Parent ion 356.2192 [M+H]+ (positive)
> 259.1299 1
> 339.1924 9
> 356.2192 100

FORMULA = C18H25N7O
PRECURSOR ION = C18H26N7O+
FRAGMENTS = 339.1924 C18H23N6O+
RDBE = 10
CLASS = Carboxylic acids and derivatives / Carboxylic acid derivatives
SMILES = Cc1ccc(Nc2cc(NC3CCCCC3N)nnc2C(N)=O)nc1C
INSTRUMENT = Orbitrap ID-X
COLLISION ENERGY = 20% (normalized)
